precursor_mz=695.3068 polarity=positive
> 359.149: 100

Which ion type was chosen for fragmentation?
[2M+Na]+
Which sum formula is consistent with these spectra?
C19H20N4O2
Write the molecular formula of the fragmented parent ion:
C38H40N8NaO4+
Give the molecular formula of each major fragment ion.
359.149 C19H20N4NaO2+
Instrument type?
Bruker timsTOF Pro 2
CE:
20/40/60 eV combined
Collision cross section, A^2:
253.8
